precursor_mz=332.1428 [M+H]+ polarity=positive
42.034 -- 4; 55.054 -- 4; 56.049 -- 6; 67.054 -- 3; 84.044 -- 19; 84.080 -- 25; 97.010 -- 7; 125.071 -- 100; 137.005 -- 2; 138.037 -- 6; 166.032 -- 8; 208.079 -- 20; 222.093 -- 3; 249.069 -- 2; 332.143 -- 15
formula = C17H21N3O2S
fragments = 208.079 C11H14NOS+; 125.071 C6H9N2O+; 84.080 C5H10N+
smiles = Cc1cc(OC2CCN(C(=O)Cc3ccsc3)CC2)nc(C)n1
instrument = Orbitrap ID-X
collision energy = merged NCE 15/20/60
